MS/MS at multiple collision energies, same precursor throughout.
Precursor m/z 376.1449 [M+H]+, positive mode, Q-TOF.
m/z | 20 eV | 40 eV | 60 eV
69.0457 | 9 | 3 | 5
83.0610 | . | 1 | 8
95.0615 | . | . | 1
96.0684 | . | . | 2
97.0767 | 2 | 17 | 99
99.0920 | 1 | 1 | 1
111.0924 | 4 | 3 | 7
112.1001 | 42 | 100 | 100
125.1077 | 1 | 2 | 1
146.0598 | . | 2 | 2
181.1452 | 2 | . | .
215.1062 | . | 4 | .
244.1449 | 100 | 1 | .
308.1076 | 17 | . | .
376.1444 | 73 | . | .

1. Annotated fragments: 308.1076 C14H18N3O3S+, 112.1001 C6H12N2+, 97.0767 C5H9N2+
2. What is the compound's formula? C17H21N5O3S
3. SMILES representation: S(=O)(=O)(Cc1noc2ccccc12)N1CCN(CC)C(c2ncc[nH]2)C1
